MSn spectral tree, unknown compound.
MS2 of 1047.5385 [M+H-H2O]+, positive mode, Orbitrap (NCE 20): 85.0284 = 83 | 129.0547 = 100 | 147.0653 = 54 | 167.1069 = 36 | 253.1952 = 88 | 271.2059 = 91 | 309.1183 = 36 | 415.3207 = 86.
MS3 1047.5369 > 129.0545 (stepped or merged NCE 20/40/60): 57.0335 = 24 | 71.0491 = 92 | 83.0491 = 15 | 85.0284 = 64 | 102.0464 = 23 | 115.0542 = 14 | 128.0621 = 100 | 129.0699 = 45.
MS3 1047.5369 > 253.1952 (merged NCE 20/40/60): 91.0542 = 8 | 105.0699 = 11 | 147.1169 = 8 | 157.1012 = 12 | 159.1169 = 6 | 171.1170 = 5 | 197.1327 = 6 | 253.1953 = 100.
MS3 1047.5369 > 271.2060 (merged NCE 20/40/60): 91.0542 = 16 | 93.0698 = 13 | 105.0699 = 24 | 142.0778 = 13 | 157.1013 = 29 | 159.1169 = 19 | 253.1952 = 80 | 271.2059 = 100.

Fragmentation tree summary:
C51H83O22+ -(C45H74O19)-> C6H9O3+
1. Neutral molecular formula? C51H84O23
2. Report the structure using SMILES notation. OC1C(OCC(C)CCC2(O)OC3CC4C5CC=C6CC(OC7OC(CO)C(OC8OC(CO)C(O)C(O)C8O)C(O)C7OC7OC(C)C(O)C(O)C7O)CCC6(C)C5CCC4(C)C3C2C)OC(CO)C(O)C1O
3. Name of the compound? Protodeltonin
4. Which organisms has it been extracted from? Balanites aegyptiaca, Trigonella foenum-graecum, Dioscorea sinoparviflora, Dioscorea saxatilis, among others
